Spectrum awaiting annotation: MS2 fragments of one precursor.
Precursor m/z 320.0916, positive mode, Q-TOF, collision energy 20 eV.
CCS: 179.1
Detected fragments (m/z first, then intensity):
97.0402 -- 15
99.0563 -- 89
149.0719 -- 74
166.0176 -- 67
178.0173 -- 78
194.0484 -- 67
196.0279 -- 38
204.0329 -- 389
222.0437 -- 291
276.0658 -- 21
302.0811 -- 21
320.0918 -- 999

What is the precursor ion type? [M+H]+
Computed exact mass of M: 319.0836
Which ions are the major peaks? 222.0437 C10H9ClN3O+, 204.0329 C10H7ClN3+, 196.0279 C8H7ClN3O+, 194.0484 C9H9ClN3+, 178.0173 C8H5ClN3+, 166.0176 C7H5ClN3+, 99.0563 C4H7N2O+
Formula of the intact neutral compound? C14H14ClN5O2
What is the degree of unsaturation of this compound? 10
Annotated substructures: alcohol, aniline nitrogen, nitrile, pyridine, pyrrolidine, pyrazole, aryl chloride
SMILES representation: Cn1cc(OC2CN(c3ncc(C#N)cc3Cl)CC2O)cn1
